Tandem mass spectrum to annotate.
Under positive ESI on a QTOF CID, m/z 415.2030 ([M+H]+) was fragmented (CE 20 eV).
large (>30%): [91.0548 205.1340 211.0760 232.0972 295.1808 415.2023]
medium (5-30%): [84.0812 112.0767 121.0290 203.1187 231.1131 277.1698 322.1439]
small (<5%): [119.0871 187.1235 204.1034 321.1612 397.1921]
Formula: C26H26N2O3
Smiles: c1cccc(C(=O)N2CCC(C(=O)Nc3ccccc3)CC2)c1OCc1ccccc1
Name: 1-[2-(benzyloxy)benzoyl]-N-phenylpiperidine-4-carboxamide
